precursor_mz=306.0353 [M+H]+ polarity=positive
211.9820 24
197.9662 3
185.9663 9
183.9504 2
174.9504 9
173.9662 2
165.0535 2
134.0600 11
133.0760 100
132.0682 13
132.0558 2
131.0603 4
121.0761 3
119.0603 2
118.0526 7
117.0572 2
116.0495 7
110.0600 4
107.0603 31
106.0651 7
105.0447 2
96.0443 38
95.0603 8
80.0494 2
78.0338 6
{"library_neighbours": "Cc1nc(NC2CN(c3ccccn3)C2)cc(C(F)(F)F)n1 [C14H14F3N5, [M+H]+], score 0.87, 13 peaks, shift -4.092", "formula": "C12H12BrN5", "fragments": "211.9820 C7H7BrN3+, 133.0760 C8H9N2+, 107.0603 C6H7N2+", "groups": "pyridine; pyrimidine; aryl bromide", "smiles": "Brc1cnc(NC2CN(c3ccccn3)C2)nc1", "name": "5-bromo-n-[1-(pyridin-2-yl)azetidin-3-yl]pyrimidin-2-amine", "instrument": "Orbitrap ID-X", "collision_energy": "60% (normalized)"}
